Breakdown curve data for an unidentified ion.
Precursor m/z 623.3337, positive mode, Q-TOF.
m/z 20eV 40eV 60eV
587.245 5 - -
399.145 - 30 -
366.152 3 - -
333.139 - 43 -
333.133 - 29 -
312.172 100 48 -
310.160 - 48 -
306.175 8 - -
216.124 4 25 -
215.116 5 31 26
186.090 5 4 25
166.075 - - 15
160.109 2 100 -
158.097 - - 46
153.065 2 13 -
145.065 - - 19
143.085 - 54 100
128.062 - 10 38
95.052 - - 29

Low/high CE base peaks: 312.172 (C18H22N3O2+) / 143.085 (C11H11+).
1. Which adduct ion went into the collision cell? [2M+H]+
2. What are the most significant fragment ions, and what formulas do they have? 312.172 C18H22N3O2+, 158.097 C11H12N+, 153.065 C7H9N2O2+, 143.085 C11H11+, 128.062 C10H8+, 95.052 C6H7O+
3. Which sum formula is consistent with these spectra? C18H21N3O2
4. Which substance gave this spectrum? N-(3-ethyl-5-methyl-1,2-oxazol-4-yl)-2',3'-dihydro-1'H-spiro[cyclopropane-1,4'-isoquinoline]-2'-carboxamide
5. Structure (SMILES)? CCc1noc(C)c1NC(=O)N1Cc2ccccc2C2(CC2)C1
